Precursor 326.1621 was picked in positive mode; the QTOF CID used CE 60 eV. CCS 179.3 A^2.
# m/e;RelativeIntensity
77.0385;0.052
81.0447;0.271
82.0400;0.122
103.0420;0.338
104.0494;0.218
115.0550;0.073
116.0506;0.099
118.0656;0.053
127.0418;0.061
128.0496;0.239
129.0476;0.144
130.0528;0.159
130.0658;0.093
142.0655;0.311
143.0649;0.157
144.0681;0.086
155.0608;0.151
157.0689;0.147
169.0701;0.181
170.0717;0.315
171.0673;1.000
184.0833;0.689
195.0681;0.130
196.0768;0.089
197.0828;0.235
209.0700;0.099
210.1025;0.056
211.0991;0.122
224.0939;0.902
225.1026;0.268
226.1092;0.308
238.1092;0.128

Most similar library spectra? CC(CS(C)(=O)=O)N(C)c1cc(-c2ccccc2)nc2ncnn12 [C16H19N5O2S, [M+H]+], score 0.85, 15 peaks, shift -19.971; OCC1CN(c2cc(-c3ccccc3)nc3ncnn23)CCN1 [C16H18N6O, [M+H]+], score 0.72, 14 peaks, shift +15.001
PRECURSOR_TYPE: [M+H]+
Top-ranked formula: C17H19N5O2
Major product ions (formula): 226.1092 C12H12N5+; 224.0939 C12H10N5+; 197.0828 C11H9N4+
Structure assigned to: ethyl 2-[methyl({5-phenyl-[1,2,4]triazolo[1,5-a]pyrimidin-7-yl})amino]propanoate
Give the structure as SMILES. CCOC(=O)C(C)N(C)c1cc(-c2ccccc2)nc2ncnn12
